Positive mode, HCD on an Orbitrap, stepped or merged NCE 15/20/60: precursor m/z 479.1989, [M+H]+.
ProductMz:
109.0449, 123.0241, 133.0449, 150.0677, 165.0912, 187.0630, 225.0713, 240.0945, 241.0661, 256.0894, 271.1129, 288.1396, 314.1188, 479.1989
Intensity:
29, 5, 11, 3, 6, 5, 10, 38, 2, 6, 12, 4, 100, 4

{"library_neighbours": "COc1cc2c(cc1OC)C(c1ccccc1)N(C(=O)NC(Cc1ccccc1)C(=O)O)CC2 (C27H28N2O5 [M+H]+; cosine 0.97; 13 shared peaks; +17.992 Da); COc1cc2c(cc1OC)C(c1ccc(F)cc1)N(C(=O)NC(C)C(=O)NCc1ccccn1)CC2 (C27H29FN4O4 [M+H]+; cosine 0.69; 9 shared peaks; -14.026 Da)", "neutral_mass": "478.1904", "formula": "C27H27FN2O5", "precursor_ion": "C27H28FN2O5+", "diagnostic_ions": "109.0449 = fluorobenzyl", "groups": "carboxylic acid, methoxy, urea, benzene ring, aryl fluoride", "smiles": "COc1cc2c(cc1OC)C(c1ccc(F)cc1)N(C(=O)NC(Cc1ccccc1)C(=O)O)CC2"}
